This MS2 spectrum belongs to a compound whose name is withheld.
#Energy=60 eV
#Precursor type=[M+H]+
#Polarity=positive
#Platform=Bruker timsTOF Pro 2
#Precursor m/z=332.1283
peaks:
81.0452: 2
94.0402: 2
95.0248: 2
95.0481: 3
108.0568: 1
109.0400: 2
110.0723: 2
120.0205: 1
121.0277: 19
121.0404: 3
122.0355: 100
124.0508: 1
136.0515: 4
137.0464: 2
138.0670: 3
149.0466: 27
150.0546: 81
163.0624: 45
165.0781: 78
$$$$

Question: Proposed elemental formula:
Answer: C16H18ClN5O
Question: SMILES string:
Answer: CN(C)c1ncc(NC(=O)N2CCc3cc(Cl)ccc3C2)cn1
